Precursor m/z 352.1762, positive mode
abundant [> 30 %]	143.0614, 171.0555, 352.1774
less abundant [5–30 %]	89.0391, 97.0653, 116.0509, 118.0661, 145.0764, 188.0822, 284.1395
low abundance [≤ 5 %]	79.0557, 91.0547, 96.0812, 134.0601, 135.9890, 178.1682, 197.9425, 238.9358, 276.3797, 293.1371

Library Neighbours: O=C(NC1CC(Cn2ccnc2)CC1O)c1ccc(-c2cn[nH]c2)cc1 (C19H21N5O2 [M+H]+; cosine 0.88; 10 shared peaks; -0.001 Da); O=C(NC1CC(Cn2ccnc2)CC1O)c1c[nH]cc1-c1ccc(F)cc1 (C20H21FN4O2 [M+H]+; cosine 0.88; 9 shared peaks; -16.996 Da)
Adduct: [M+H]+
Candidate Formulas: C19H21N5O2 (-1.7 ppm), C13H26ClN5O4 (+4.5 ppm), C14H27ClFN5S (+8.4 ppm); 39 CHNOPSFCl formulas within 10 ppm
Formula: C19H21N5O2
Smiles: C1C(Cn2ccnc2)CC(O)C1NC(=O)c1ccc(-c2c[nH]cn2)cc1
Name: rac-N-[(1R,2R)-2-hydroxy-4-[(1H-imidazol-1-yl)methyl]cyclopentyl]-4-(1H-imidazol-4-yl)benzamide
Instrument: Bruker timsTOF Pro 2
Collision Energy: 20/40/60 eV combined
Ccs: 260.1
